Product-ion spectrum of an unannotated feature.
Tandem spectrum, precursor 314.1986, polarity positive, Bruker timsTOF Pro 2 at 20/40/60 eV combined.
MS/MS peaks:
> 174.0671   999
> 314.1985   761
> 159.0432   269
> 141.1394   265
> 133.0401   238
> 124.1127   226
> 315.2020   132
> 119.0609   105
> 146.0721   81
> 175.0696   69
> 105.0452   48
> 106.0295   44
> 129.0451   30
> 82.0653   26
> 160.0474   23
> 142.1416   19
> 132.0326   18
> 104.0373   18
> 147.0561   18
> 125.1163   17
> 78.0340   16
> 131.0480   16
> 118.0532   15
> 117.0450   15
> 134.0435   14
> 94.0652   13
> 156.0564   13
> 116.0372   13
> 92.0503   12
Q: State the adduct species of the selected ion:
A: [M+H]+
Q: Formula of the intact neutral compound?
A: C17H23N5O
Q: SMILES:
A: [nH]1cc(C(=O)NC2CN(C3CC3)CC2C)c(-c2cnn(C)c2)c1
